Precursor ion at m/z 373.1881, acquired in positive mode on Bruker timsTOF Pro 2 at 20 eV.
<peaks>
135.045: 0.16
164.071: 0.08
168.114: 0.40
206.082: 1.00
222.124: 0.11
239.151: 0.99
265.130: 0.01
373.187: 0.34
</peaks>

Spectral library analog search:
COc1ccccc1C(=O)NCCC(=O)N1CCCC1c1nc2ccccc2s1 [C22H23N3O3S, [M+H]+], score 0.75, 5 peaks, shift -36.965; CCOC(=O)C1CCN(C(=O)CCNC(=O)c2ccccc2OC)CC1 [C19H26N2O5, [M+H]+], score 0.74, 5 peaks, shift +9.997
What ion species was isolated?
[M+H]+
What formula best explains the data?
C19H24N4O4
Compound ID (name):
2-hydroxy-4-methyl-N-{3-[4-(3-methyl-1,2,4-oxadiazol-5-yl)piperidin-1-yl]-3-oxopropyl}benzamide
What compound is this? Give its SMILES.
Cc1ccc(C(=O)NCCC(=O)N2CCC(c3nc(C)no3)CC2)c(O)c1
